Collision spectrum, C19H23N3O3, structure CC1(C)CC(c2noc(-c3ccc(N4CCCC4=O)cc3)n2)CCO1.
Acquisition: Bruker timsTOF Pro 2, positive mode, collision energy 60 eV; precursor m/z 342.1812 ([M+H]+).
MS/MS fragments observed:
BEGIN PEAKS
77.039: 7
91.055: 8
92.050: 13
104.050: 38
105.057: 20
105.070: 8
115.055: 22
117.058: 38
118.029: 5
120.045: 40
130.066: 12
131.073: 14
132.045: 37
132.081: 16
160.076: 100
188.071: 86
END PEAKS
CCS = 186.4
